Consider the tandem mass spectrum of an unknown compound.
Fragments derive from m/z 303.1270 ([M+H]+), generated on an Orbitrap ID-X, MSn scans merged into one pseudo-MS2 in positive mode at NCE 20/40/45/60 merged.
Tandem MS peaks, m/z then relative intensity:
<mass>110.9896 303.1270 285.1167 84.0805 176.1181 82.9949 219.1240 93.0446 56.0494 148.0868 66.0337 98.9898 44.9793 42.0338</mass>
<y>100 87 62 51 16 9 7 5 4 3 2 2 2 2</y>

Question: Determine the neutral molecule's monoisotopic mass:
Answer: 302.1201
Question: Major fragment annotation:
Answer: 285.1167 C15H17N4S+, 110.9896 C5H3OS+, 84.0805 C5H10N+
Question: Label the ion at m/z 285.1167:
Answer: C15H17N4S+
Question: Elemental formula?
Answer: C15H18N4OS
Question: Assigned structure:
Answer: c1ccc(C(=O)NCc2nccc(N3CCCCC3)n2)s1
